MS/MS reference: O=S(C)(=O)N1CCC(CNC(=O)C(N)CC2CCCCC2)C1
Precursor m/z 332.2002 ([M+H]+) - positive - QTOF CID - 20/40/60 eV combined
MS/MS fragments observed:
Product m/z	Height
332.2012	1.00
181.0819	0.02
179.0855	0.34
162.0588	0.10
126.1282	0.69
109.1013	0.05
108.0117	0.02
84.0808	0.07
83.0855	0.16
